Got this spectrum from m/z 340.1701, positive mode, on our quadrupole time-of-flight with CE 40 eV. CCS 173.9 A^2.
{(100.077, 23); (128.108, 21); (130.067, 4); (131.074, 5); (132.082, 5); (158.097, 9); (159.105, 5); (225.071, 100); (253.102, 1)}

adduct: [M+H]+
candidate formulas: C16H25N3O3S (+3.4 ppm), C15H28Cl2FN3 (-4.7 ppm), C11H26ClN7OS (+5.9 ppm), C13H21N7O4 (-7.9 ppm), C21H25NOS (-8.4 ppm); 40 CHNOPSFCl formulas within 10 ppm
formula: C16H25N3O3S
smiles: CNS(=O)(=O)c1ccc2c(c1)N(CCCN1CCOCC1)CC2
